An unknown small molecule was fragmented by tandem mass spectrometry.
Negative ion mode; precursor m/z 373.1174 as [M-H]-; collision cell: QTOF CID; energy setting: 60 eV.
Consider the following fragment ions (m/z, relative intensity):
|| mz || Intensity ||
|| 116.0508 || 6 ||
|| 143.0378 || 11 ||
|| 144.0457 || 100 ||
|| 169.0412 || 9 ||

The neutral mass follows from [M-H]- as 373.1174 + 1.0073 = 374.1247 Da.
Tolerance 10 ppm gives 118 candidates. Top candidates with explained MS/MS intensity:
C12H20Cl2N10 -0.7 ppm, 100%
C20H17F3N2O2 +1.2 ppm, 100%
C18H14N8O2 +1.9 ppm, 100%
Coverage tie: C20H17F3N2O2 and C12H20Cl2N10. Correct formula C20H17F3N2O2, mass error +1.2 ppm, RDBE 12.
Fragment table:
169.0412 C10H5N2O-, loss of C10H11F3O
144.0457 C9H6NO-, loss of C11H10F3NO
143.0378 C9H5NO-, loss of C11H11F3NO
116.0508 C8H6N-, loss of C12H10F3NO2
Substructures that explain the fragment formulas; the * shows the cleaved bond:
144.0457 *c1c[nH]c(=O)c2ccccc12
143.0378 *c1c[nH]c(=O)c2ccccc12
116.0508 *NC(*)c1ccc(C)cc1
Everything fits Cc1ccc(C(CC(F)(F)F)NC(=O)c2c[nH]c(=O)c3ccccc23)cc1, a C20H17F3N2O2 molecule.
